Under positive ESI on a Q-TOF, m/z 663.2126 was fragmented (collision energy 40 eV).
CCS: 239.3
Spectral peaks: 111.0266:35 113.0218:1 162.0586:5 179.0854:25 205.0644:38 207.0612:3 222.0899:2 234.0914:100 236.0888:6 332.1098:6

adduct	[2M+H]+
formula	C13H21N3O3S2
smiles	Cc1ccsc1CNC(=O)NC1CCCN(S(C)(=O)=O)C1
